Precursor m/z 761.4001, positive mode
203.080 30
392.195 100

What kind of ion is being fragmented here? [2M+Na]+
Q: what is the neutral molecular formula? C21H27N3O3
Which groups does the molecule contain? lactam, methoxy, urea, benzene ring, piperidine
Give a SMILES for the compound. COc1ccc2c(c1)C1(CC1)CN(C(=O)NC1CC3CCCCN3C1=O)C2
MS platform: Bruker timsTOF Pro 2
CE: 60 eV
CCS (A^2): 279.1
